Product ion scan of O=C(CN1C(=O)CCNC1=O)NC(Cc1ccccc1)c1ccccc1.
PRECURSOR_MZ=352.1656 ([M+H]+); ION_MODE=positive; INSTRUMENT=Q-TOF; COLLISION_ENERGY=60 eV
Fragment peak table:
<productMz>103.0545 165.0709 166.0778 77.0388 179.0858 178.0783 127.0508 141.0706</productMz>
<RelativeIntensity>100.0 78.7 73.9 30.7 18.8 13.4 8.8 8.7</RelativeIntensity>
<annotation>"C8H7+" "" "" "C6H5+" "C14H11+" "C14H10+" "C5H7N2O2+" ""</annotation>
